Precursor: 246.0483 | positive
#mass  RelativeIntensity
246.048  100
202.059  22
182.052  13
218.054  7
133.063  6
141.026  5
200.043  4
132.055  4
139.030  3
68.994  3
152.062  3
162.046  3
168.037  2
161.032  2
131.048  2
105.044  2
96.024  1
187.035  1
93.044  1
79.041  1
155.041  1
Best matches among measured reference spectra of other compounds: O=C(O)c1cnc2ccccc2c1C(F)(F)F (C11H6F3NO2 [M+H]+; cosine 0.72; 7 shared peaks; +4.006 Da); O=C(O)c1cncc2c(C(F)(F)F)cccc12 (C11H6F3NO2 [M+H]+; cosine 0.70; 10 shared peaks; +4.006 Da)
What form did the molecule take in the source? [M+H]+
Mass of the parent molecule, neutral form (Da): 245.0412
Write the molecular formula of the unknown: C9H6F3N3O2
What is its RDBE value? 7
Contained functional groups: carboxylic acid, pyridine, imidazole, trifluoromethyl
Give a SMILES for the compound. Cn1c(C(F)(F)F)nc2cncc(C(=O)O)c21
Instrument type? Orbitrap ID-X
Which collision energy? stepped or merged NCE 20/60
